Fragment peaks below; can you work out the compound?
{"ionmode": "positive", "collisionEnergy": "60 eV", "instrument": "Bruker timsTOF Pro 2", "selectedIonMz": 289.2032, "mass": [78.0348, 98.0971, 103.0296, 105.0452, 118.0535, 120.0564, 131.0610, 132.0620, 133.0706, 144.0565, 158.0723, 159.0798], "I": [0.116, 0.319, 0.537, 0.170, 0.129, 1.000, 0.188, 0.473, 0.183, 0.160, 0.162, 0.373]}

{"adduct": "[M+H]+", "precursor_ion": "C16H25N4O+", "fragments": "158.0723 C9H8N3+, 120.0564 C6H6N3+, 105.0452 C6H5N2+, 103.0296 C6H3N2+, 98.0971 C6H12N+, 78.0348 C5H4N+", "formula": "C16H24N4O", "rdbe": "7", "smiles": "CC1CN(C(C)(C)CNc2ncccc2C#N)CC(C)O1", "name": "2-{[2-(2,6-dimethylmorpholin-4-yl)-2-methylpropyl]amino}pyridine-3-carbonitrile"}
